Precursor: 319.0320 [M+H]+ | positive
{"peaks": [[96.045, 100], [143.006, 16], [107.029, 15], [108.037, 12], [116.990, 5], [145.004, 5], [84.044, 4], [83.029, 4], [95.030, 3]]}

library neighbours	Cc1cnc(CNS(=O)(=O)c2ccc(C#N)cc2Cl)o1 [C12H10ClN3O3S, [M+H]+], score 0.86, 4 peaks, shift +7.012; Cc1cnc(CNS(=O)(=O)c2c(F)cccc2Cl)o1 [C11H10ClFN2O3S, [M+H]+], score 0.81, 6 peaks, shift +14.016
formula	C12H12ClFN2O3S
fragments	143.006 C7H5ClF+; 108.037 C7H5F+; 107.029 C7H4F+; 96.045 C5H6NO+; 95.030 C6H4F+; 84.044 C4H6NO+
groups	sulfonamide, benzene ring, aryl fluoride, aryl chloride
smiles	Cc1cnc(CNS(=O)(=O)c2cc(C)c(F)cc2Cl)o1
instrument	Bruker timsTOF Pro 2
collision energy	60 eV
ccs	165.8
